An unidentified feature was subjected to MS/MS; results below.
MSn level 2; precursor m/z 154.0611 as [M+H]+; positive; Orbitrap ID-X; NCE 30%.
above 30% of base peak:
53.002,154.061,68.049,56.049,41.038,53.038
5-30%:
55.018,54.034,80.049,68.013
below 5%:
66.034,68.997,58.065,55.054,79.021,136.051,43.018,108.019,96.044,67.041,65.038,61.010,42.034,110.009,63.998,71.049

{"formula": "C6H7N3O2", "smiles": "O=C(O)c1cn(C2CC2)nn1"}
